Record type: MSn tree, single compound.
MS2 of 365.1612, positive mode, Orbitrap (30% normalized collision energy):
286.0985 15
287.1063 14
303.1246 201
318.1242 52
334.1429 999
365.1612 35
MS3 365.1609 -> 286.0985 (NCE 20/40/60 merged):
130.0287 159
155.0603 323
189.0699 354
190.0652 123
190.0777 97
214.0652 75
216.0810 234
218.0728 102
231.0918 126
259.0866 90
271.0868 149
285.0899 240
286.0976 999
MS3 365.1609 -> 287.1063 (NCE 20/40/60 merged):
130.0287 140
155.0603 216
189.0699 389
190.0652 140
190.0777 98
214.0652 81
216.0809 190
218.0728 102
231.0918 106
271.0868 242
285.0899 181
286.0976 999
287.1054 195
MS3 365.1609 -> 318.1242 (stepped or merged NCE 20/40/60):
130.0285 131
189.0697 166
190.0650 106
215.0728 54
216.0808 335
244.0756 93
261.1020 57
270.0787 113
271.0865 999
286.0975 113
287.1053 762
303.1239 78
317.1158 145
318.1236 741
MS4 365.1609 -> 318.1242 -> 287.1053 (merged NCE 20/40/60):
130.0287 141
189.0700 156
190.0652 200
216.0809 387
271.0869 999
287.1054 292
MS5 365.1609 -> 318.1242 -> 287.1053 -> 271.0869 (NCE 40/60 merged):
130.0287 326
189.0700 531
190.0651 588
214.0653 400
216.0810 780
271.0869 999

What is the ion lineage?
C20H21N4O3+ -(C2H9NO2)-> C18H12N3O+
C20H21N4O3+ -(CH5NO)-> C19H16N3O2+ -(CH3O)-> C18H13N3O+ -(H2N)-> C18H11N2O+
adduct: [M+H]+
formula: C20H20N4O3
class: Diphenylfurans
smiles: CON=C(N)c1ccc(-c2ccc(-c3ccc(C(N)=NOC)cc3)o2)cc1
